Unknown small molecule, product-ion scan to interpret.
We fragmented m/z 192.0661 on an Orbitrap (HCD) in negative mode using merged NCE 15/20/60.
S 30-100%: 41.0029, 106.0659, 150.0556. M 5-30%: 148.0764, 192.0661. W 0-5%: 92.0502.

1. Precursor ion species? [M-H]-
2. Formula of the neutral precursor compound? C10H11NO3
3. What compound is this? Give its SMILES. CC(=O)N(C)c1ccccc1C(=O)O
